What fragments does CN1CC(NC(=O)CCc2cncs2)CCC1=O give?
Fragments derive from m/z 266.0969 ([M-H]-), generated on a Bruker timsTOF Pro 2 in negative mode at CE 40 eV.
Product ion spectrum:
>30%: m/z 112.023 [C5H6NS-]
5-30%: m/z 121.042 [C6H5N2O-]; 121.045
Ion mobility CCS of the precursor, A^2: 165.1
